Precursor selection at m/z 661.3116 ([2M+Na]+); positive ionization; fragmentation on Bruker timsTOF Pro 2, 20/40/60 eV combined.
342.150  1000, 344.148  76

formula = C18H25NO2S
